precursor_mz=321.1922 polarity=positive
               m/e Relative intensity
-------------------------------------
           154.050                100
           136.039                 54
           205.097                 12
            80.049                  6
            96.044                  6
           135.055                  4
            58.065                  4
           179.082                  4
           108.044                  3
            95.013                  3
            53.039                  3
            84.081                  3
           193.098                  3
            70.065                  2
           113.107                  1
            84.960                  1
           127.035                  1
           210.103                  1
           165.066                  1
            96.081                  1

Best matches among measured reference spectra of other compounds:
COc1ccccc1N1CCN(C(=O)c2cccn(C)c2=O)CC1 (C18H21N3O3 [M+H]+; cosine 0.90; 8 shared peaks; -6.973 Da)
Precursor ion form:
[M+H]+
What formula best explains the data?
C16H24N4O3
Output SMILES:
CCNC(=O)CN1CCCN(C(=O)c2cccn(C)c2=O)CC1
Which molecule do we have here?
N-ethyl-2-[4-(1-methyl-2-oxo-1,2-dihydropyridine-3-carbonyl)-1,4-diazepan-1-yl]acetamide
Which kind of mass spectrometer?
Orbitrap ID-X
CE:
NCE 60%
